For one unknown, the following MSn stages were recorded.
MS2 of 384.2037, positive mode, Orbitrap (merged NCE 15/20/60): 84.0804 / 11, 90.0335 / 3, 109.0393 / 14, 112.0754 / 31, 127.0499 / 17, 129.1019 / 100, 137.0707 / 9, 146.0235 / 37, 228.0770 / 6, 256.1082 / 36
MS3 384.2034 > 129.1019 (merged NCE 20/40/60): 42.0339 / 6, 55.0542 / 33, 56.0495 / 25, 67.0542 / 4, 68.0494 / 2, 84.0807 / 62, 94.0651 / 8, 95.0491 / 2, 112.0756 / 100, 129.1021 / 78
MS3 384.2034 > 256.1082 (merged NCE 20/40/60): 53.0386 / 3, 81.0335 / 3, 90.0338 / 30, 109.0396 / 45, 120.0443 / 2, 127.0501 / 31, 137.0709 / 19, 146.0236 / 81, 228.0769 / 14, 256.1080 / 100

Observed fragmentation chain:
C20H26N5O3+ -(C14H13N3O2)-> C6H13N2O+
C20H26N5O3+ -(C6H12N2O)-> C14H14N3O2+
adduct	[M+H]+
formula	C20H25N5O3
smiles	CCn1nc(C)cc1C(=O)Nc1ccccc1C(=O)N1CCC(C(N)=O)CC1
